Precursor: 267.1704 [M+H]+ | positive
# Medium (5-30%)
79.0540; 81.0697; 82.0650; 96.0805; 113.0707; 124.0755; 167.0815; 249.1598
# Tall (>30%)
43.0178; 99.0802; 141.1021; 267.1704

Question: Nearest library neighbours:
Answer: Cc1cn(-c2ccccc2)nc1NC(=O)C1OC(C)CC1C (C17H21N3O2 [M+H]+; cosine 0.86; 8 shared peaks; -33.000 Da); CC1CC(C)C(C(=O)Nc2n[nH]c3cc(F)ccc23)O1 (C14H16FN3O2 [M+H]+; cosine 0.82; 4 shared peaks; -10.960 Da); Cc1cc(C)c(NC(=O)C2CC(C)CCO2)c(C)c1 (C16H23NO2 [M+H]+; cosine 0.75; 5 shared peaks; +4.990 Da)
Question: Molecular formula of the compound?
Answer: C14H22N2O3
Question: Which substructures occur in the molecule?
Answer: amide, lactam, pyrrolidine
Question: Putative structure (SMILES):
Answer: C(=O)(C1OC(C)CC1C)N1CCC2(CNC(=O)C2)C1
Question: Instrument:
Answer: Orbitrap ID-X, MSn scans merged into one pseudo-MS2
Question: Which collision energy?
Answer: merged NCE 20/30/40/60
